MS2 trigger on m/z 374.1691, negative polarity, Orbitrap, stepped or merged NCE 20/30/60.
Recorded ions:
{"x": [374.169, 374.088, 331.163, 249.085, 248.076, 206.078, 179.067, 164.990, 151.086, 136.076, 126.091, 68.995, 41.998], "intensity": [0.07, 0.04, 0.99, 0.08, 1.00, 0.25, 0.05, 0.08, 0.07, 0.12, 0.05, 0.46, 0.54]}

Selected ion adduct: [M-H]-. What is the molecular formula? C17H24F3N3O3. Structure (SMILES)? O=C(NC1(C(F)(F)F)NC(=O)N(C2CCCCC2)C1=O)C1CCCCC1.
